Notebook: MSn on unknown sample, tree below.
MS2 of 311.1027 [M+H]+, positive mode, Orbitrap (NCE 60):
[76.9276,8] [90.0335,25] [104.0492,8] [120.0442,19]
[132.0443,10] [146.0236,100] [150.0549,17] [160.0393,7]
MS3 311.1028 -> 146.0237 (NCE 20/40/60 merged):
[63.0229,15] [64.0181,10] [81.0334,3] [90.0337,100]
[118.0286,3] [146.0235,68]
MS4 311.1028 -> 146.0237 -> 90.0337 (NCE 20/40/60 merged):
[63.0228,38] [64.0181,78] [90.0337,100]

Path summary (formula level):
C17H15N2O4+ -(C9H11NO2)-> C8H4NO2+ -(C2O2)-> C6H4N+
Question: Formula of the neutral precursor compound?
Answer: C17H14N2O4
Question: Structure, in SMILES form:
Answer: COC(=O)c1ccccc1NC(=O)Cc1noc2ccccc12
